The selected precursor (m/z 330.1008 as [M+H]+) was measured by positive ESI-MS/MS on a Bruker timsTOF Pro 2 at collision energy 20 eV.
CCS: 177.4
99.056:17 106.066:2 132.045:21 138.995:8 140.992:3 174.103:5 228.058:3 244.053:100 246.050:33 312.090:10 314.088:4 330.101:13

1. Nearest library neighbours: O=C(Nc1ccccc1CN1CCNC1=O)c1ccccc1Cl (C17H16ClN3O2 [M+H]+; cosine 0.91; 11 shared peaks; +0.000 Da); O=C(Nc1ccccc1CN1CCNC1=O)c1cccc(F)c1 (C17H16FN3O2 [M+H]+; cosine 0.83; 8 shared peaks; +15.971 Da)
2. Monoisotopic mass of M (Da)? 329.0931
3. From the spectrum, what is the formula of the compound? C17H16ClN3O2
4. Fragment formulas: 312.090 C17H15ClN3O+, 244.053 C14H11ClNO+, 138.995 C7H4ClO+, 132.045 C8H6NO+, 99.056 C4H7N2O+
5. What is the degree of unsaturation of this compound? 11
6. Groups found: amide, urea, benzene ring, aryl chloride
7. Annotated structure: O=C(Nc1ccccc1CN1CCNC1=O)c1cccc(Cl)c1
